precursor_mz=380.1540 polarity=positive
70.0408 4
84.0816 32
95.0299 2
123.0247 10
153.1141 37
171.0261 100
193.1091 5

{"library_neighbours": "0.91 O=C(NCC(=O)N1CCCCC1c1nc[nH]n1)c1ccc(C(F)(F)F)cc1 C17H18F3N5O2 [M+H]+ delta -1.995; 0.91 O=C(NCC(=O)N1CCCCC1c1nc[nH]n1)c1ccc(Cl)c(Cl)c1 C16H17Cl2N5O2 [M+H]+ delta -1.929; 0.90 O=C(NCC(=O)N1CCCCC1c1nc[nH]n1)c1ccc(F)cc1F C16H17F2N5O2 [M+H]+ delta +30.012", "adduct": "[M+H]+", "formula": "C17H19F2N5O3", "fragments": "171.0261 C8H5F2O2+, 84.0816 C5H10N+, 70.0408 C2H4N3+", "diagnostic_ions": "84.0816 = tetrahydropyridinium (piperidine type)", "smiles": "O=C(NCC(=O)N1CCCCC1c1nc[nH]n1)c1ccccc1OC(F)F", "name": "2-(difluoromethoxy)-N-{2-oxo-2-[2-(1H-1,2,4-triazol-3-yl)piperidin-1-yl]ethyl}benzamide", "instrument": "Bruker timsTOF Pro 2", "collision_energy": "40 eV", "ccs": "183.0"}
